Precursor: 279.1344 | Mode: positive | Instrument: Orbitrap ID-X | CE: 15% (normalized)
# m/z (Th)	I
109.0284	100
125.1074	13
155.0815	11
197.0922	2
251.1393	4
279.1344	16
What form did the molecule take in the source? [M+H]+
Enter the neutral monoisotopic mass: 278.1267
The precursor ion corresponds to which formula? C14H19N2O4+
Identify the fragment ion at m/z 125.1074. C7H13N2+
Determine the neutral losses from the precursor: CO (carbon monoxide) to 251.1393
Predicted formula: C14H18N2O4
RDB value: 7
Contained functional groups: amide; imide; furan
SMILES: CCCN(C(=O)c1occc1C)C1CC(=O)N(C)C1=O
